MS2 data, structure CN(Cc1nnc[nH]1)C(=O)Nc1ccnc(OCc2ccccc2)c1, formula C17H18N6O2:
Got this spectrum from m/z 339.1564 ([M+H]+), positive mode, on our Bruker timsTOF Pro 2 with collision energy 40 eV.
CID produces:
0-5%:
82.0404 121.0405 137.0356 70.0408 201.1027
5-30%:
227.0823 113.0826 123.0562
30-100%:
91.0546 149.0354
Ion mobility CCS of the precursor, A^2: 183.4
